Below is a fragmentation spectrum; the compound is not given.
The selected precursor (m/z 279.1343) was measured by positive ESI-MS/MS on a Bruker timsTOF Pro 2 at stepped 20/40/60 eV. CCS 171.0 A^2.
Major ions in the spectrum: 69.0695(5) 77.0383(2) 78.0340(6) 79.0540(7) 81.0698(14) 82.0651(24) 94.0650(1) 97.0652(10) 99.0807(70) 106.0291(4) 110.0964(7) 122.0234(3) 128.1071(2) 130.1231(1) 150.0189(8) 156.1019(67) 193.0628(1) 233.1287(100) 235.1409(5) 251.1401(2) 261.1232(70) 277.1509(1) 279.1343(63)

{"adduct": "[M+H]+", "neutral_mass": "278.1267", "precursor_ion": "C14H19N2O4+", "fragments": "261.1232 C14H17N2O3+; 233.1287 C13H17N2O2+; 99.0807 C6H11O+", "neutral_losses": "H2O (water) to 261.1232; CH2O2 (formic acid (or H2O + CO)) to 233.1287", "formula": "C14H18N2O4", "rdbe": "7", "groups": "carboxylic acid, amide, pyridine", "smiles": "C(C1CCOCC1)N(C)C(=O)c1ccc(C(=O)O)nc1"}
